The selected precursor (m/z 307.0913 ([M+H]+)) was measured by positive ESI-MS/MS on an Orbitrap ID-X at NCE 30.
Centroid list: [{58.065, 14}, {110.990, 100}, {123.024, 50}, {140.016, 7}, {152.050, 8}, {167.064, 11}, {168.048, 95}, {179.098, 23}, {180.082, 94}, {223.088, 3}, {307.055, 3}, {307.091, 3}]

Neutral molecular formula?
C15H15FN2O2S
Structure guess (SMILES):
O=C(NCCCNC(=O)c1ccccc1F)c1cccs1
